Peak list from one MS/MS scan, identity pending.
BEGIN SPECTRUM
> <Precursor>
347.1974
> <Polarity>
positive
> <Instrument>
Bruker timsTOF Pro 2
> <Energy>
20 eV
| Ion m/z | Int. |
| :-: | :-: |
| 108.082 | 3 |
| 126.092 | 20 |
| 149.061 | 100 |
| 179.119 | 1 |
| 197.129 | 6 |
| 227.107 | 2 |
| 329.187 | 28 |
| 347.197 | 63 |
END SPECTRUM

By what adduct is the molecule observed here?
[M+H]+
Which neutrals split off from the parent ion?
H2O (water) to 329.187
Elemental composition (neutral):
C19H26N2O4
Annotated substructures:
amide; alcohol; tertiary amine; benzene ring; pyrrolidine
SMILES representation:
CCN(Cc1ccc2c(c1)OCCO2)C(=O)CN1CC(O)C2(CC2)C1
Known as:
N-[(2,3-dihydro-1,4-benzodioxin-6-yl)methyl]-N-ethyl-2-{7-hydroxy-5-azaspiro[2.4]heptan-5-yl}acetamide
